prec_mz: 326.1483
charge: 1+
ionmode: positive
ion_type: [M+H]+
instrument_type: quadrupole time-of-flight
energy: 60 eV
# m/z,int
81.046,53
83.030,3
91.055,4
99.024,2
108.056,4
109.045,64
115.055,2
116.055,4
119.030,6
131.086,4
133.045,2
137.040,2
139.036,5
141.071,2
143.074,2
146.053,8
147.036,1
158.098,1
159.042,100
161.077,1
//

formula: C16H18F3N3O
rdbe: 8
smiles: CCC(Cc1ccccc1C(F)(F)F)NC(=O)Cc1ncc[nH]1
